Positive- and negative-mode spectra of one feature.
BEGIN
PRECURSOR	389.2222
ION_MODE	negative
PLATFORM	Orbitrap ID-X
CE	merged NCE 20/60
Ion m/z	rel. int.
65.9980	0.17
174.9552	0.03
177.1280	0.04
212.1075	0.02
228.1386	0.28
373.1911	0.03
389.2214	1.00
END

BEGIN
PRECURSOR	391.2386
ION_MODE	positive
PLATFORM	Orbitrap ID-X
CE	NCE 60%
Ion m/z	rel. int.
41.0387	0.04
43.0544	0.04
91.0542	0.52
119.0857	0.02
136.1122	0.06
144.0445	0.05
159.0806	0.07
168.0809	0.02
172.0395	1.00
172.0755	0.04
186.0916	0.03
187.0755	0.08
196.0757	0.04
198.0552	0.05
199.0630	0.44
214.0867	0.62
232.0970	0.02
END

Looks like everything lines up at 390.2295 from 389.2222 as [M-H]-; 390.2313 from 391.2386 as [M+H]+ neutral.
Candidate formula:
C25H30N2O2
What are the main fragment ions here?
from the [M+H]+ precursor, 214.0867 C13H12NO2+; 159.0806 C11H11O+; 136.1122 C9H14N+; 91.0542 C7H7+; 41.0387 C3H5+
Molecular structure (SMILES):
CC(C)c1cc(C=C(C#N)C(=O)NCCCc2ccccc2)cc(C(C)C)c1O
